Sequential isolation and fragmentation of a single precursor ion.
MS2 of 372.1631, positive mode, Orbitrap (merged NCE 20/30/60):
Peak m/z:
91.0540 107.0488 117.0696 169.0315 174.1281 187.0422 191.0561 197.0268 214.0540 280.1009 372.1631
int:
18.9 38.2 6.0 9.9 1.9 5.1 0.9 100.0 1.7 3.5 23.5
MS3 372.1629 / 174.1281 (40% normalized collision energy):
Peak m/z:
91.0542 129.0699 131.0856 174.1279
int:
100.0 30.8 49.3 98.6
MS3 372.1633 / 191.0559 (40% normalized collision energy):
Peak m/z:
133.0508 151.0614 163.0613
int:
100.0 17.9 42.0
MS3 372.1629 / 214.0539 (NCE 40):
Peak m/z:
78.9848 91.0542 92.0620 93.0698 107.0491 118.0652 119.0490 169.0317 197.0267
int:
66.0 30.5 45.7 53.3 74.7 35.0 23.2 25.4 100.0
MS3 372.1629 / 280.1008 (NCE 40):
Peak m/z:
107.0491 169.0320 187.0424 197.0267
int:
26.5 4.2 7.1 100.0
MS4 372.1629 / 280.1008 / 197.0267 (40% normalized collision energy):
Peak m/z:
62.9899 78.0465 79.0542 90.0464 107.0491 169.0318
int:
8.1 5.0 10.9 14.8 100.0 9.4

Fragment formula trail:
C21H26NO3S+, minus C9H10O3S gives C12H16N+
C21H26NO3S+, minus C12H14 gives C9H12NO3S+
C21H26NO3S+, minus C7H8 gives C14H18NO3S+, minus C5H9N gives C9H9O3S+
Q: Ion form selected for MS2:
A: [M+H]+
Q: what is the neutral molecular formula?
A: C21H25NO3S
Q: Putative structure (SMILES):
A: Cc1ccc(S(C)(=O)=O)cc1C(=O)N1CCCCC1Cc1ccccc1
